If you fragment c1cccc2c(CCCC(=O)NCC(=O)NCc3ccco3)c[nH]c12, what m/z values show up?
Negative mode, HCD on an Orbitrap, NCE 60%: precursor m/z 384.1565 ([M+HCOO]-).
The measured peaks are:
msms = {41.998: (0.08, "CNO-"), 44.998: 0.95, 66.034: (0.15, "C4H4N-"), 67.018: (0.18, "C4H3O-"), 68.050: (0.05, "C4H6N-"), 69.034: (0.07, "C4H5O-"), 73.040: (0.44, "C2H5N2O-"), 79.018: (0.08, "C5H3O-"), 83.025: (0.06, "C3H3N2O-"), 96.045: (1.00, "C5H6NO-"), 110.061: (0.05, "C6H8NO-"), 116.050: (0.02, "C8H6N-"), 128.050: (0.04, "C9H6N-"), 142.066: (0.03, "C10H8N-"), 153.066: (0.49, "C7H9N2O2-"), 156.081: (0.12, "C11H10N-"), 166.066: (0.07, "C12H8N-"), 168.081: (0.13, "C12H10N-"), 184.076: (0.10, "C12H10NO-"), 213.103: (0.04, "C13H13N2O-")}
